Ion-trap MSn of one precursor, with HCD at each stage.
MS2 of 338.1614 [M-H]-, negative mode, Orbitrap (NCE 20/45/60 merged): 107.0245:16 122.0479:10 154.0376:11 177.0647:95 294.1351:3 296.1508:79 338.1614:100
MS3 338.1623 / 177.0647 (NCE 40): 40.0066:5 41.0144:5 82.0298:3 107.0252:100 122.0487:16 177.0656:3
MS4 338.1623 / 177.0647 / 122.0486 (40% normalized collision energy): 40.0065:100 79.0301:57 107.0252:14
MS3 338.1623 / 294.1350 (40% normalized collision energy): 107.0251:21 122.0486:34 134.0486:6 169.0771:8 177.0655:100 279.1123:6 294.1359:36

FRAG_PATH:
C18H20N5O2-, minus C11H13O gives C7H7N5O-, minus CHN3 gives C6H6N2O-
C18H20N5O2-, minus C2H4O gives C16H16N5O-
Formula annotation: C18H21N5O2. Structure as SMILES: CCc1ccc(CN(C(C)=O)c2nc3nc(C)c(C)c(=O)n3[nH]2)cc1. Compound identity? N-{5,6-DIMETHYL-7-OXO-4H,7H-[1,2,4]TRIAZOLO[1,5-A]PYRIMIDIN-2-YL}-N-[(4-ETHYLPHENYL)METHYL]ACETAMIDE.
